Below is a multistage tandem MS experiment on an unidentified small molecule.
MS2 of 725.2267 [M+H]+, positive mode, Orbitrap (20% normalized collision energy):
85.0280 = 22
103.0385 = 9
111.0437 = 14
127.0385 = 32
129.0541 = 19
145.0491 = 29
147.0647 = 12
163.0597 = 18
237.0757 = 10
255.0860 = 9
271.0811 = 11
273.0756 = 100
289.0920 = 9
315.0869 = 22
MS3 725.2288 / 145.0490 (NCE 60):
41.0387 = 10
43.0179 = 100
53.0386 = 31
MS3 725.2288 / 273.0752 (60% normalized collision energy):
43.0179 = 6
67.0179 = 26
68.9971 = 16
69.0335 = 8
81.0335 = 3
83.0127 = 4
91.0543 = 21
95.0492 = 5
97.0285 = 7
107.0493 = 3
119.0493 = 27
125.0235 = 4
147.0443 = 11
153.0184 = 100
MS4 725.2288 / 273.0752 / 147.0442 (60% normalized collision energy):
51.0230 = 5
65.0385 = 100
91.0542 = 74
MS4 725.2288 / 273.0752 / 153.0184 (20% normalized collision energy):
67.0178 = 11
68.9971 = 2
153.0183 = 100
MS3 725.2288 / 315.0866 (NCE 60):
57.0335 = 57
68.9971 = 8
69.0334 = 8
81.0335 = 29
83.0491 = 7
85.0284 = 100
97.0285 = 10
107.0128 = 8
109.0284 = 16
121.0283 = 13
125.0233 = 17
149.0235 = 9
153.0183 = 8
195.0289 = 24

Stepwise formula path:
C33H41O18+, minus C27H32O14 gives C6H9O4+
C33H41O18+, minus C18H28O13 gives C15H13O5+, minus C6H6O3 gives C9H7O2+
C33H41O18+, minus C18H28O13 gives C15H13O5+, minus C8H8O gives C7H5O4+
C33H41O18+, minus C16H26O12 gives C17H15O6+
FORMULA: C33H40O18
SMILES: CC1OC(OC2C(Oc3cc(O)c4c(c3)OC(c3ccc(O)cc3)CC4=O)OC(COC(=O)CC(C)(O)CC(=O)O)C(O)C2O)C(O)C(O)C1O
NAME: Melitidin
